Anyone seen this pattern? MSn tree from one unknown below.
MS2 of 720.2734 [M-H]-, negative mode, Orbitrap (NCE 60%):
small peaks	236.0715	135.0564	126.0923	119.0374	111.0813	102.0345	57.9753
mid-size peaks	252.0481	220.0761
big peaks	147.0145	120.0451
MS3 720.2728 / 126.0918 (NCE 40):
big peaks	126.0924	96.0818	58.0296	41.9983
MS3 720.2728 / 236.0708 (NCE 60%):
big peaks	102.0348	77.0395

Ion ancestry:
C41H42N3O7S-, minus C34H30N2O6S gives C7H12NO-
Formula	C41H43N3O7S
Smiles	O=C(CCCCCCC(=O)Nc1ccc(C2OC(CSc3nc(-c4ccccc4)c(-c4ccccc4)o3)CC(c3ccc(CO)cc3)O2)cc1)NO
Name	Tubacin
